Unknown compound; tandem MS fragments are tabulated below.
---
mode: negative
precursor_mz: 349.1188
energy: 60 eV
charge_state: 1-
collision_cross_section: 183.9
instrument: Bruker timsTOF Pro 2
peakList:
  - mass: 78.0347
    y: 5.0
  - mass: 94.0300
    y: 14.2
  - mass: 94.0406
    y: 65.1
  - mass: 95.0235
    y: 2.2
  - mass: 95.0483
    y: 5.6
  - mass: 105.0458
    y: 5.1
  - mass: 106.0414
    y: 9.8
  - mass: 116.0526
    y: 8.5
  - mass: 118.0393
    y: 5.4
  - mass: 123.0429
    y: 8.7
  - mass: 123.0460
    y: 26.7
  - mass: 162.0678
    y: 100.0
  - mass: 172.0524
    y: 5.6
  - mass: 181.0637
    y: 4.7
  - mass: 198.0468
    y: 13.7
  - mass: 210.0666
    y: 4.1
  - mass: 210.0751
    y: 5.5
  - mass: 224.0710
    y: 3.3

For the [M-H]- case the neutral comes to 349.1188 + 1.0073 = 350.1261 Da.
There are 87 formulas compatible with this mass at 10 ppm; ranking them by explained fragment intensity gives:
C10H16F2N8O4 -0.5 ppm, 100%
C14H19N6O3P +1.3 ppm, 100%
C13H15FN8O3 +2.7 ppm, 100%
C13H18N8O2S -3.6 ppm, 100%
C15H19ClN6O2 +0.8 ppm, 97%
C10H16F2N8O4 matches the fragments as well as C15H19ClN6O2; still, the formula is C15H19ClN6O2 (+0.8 ppm, RDBE 9).
Fragments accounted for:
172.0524 C9H6N3O-, loss of C6H12ClN3O
162.0678 C8H8N3O-, loss of C7H10ClN3O
118.0393 C6H4N3-, loss of C9H14ClN3O2
106.0414 C5H4N3-, loss of C10H14ClN3O2
94.0406 C4H4N3-, loss of C11H14ClN3O2
Substructure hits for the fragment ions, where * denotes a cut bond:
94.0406 *CC(*)c1c[nH]nn1
Taken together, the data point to 5-chloro-6-[(3S,4S)-3-methoxy-4-(1H-1,2,3-triazol-4-yl)pyrrolidin-1-yl]-N,N-dimethylpyridine-3-carboxamide (C15H19ClN6O2; COC1CN(c2ncc(C(=O)N(C)C)cc2Cl)CC1c1c[nH]nn1).
Alternative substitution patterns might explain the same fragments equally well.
